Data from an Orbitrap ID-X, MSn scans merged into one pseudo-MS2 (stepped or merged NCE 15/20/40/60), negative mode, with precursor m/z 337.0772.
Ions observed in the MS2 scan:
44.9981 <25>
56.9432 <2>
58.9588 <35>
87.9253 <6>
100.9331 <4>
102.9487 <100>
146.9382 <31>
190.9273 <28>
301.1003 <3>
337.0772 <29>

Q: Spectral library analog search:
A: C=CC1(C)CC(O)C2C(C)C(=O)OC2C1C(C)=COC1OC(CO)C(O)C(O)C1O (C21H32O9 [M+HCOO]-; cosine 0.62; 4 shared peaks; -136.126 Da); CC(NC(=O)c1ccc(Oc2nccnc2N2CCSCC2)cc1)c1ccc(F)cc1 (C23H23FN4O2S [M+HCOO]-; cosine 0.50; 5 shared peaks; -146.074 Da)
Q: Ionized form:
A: [M+Cl]-
Q: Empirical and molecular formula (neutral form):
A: C16H18N2O2S
Q: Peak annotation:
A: 301.1003 C16H17N2O2S-
Q: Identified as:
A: N-{3-[(phenylacetyl)amino]propyl}thiophene-2-carboxamide
Q: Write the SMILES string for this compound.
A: s1cccc1C(=O)NCCCNC(=O)Cc1ccccc1
